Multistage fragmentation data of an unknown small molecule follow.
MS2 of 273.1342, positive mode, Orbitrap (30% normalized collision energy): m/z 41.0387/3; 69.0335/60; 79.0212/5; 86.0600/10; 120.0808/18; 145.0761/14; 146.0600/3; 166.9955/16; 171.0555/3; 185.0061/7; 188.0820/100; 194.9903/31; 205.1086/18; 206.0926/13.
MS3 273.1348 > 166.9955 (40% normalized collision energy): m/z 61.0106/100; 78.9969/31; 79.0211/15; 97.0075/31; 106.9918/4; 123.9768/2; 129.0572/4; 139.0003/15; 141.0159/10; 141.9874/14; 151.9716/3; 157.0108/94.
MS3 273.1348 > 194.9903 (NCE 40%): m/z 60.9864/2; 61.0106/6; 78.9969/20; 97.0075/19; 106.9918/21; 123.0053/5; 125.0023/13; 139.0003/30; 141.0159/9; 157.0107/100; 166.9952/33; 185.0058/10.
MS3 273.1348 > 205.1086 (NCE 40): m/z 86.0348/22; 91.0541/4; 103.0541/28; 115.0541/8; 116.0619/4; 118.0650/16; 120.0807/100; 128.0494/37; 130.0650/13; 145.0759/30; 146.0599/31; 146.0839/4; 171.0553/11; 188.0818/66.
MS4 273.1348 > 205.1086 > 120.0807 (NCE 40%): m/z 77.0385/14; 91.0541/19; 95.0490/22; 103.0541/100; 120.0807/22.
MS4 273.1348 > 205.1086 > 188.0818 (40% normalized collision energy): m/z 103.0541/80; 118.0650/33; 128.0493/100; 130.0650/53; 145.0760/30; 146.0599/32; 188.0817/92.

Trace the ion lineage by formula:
C14H17N4O2+ -(C4H4O)-> C10H13N4O+ -(C2H3N3O)-> C8H10N+
C14H17N4O2+ -(C4H4O)-> C10H13N4O+ -(H3N)-> C10H10N3O+
adduct	[M+H]+
formula	C14H16N4O2
smiles	O=C(NC(Cc1ccccc1)c1n[nH]c(=O)[nH]1)C1CC1
